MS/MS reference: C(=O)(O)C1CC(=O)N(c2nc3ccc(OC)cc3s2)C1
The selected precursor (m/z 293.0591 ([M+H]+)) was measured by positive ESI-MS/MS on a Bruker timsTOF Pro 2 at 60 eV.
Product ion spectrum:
- > 30 %: 123.0139 150.0016 150.0255 151.0094 165.0197 166.0281 178.0200 193.0434
- 5–30 %: 96.0028 110.0062 122.0062 138.0251 149.0296 164.0171 176.0414 204.0353
